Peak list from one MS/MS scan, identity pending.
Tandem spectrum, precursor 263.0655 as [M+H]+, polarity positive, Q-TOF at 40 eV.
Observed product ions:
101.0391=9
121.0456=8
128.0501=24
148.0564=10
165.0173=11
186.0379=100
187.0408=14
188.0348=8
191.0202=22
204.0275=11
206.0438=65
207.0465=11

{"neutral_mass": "262.0576", "formula": "C13H11FN2OS", "rdbe": "9", "smiles": "CNC(=O)c1cnc(C=Cc2ccccc2F)s1"}
